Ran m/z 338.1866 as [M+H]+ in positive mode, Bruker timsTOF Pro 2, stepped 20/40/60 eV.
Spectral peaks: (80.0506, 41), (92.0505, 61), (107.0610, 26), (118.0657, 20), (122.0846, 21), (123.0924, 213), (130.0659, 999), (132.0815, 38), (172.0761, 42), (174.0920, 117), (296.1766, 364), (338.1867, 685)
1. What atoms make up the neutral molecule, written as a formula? C20H23N3O2
2. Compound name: 3-(1-acetyl-2,3-dihydro-1H-indol-3-yl)-N-methyl-N-[(pyridin-4-yl)methyl]propanamide
3. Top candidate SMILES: CC(=O)N1CC(CCC(=O)N(C)Cc2ccncc2)c2ccccc21
